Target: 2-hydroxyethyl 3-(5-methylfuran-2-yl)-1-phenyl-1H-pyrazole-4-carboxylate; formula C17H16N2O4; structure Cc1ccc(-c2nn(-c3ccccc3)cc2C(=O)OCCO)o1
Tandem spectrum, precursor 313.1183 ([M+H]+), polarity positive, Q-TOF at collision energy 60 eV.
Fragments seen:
strong (>30%): 77.039 [C6H5+] 104.050
medium (5-30%): 92.050 116.050 120.045 127.055 128.056 152.061 154.066 165.071 167.073 168.077 171.056 [C10H7N2O+] 179.062 [C12H7N2+] 180.069 [C12H8N2+] 181.077 [C12H9N2+] 193.076 [C13H9N2+] 194.084 195.090
